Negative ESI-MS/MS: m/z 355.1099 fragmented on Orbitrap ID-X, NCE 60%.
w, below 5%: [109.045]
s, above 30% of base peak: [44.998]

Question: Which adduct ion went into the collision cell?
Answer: [M+HCOO]-
Question: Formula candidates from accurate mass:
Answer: C18H15FN2O2 (-0.2 ppm), C11H23N2O4PS (+0.3 ppm), C9H17F2N6O2P (-0.5 ppm), C13H16ClFN6 (+2.6 ppm); 24 CHNOPSFCl formulas within 5 ppm
Question: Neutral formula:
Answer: C18H15FN2O2
Question: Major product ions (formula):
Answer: 109.045 C7H6F-
Question: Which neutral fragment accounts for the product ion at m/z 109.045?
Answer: C12H10N2O4
Question: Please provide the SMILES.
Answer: O=C(Cc1ccc(F)cc1)NCc1ccc(-c2ccoc2)nc1
